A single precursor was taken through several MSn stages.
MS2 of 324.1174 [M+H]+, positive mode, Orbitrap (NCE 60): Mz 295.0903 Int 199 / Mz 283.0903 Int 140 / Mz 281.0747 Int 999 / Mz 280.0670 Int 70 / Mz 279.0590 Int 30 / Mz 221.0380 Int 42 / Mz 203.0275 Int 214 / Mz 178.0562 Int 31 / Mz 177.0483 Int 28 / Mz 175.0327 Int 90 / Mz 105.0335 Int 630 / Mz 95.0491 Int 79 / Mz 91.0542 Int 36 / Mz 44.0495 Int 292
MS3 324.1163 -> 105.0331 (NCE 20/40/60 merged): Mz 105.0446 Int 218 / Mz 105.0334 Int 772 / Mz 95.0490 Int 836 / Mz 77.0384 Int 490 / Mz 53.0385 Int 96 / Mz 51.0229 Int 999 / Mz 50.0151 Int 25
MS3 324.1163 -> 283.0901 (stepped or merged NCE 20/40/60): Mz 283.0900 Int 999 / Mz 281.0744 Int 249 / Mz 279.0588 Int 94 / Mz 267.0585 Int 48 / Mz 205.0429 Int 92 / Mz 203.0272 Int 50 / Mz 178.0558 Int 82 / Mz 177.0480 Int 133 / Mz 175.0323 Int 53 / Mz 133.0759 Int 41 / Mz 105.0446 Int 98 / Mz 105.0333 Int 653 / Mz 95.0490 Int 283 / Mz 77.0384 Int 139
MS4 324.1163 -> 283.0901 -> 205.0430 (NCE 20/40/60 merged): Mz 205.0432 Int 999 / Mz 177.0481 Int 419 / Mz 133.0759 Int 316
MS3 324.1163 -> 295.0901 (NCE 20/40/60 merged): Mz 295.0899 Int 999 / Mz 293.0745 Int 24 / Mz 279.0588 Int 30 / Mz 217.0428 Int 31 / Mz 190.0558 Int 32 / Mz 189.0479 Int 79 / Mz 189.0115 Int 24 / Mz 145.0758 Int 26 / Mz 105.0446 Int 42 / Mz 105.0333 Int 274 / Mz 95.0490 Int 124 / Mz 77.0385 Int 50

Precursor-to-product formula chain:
C18H18N3OS+ -(C11H13N3S)-> C7H5O+
C18H18N3OS+ -(C2H3N)-> C16H15N2OS+ -(C6H6)-> C10H9N2OS+
C18H18N3OS+ -(CH3N)-> C17H15N2OS+
Which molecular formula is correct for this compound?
C18H17N3OS
SMILES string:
CN1CCc2nc(SCC(=O)c3ccccc3)c(C#N)cc2C1
Name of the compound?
6-methyl-2-[(2-oxo-2-phenylethyl)sulfanyl]-5,6,7,8-tetrahydro[1,6]naphthyridine-3-carbonitrile
